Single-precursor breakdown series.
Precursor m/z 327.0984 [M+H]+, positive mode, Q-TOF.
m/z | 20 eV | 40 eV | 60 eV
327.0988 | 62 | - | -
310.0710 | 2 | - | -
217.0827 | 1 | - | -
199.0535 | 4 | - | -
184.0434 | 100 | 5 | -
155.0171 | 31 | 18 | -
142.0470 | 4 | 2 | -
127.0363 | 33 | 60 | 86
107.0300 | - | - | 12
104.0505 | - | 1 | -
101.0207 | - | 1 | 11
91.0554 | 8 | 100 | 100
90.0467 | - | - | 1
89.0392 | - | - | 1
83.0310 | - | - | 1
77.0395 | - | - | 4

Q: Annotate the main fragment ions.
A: 184.0434 C8H10NO2S+; 155.0171 C7H7O2S+; 127.0363 C7H5F2+
Q: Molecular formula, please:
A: C15H16F2N2O2S
Q: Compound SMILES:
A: CNS(=O)(=O)c1cccc(CNCc2cc(F)ccc2F)c1
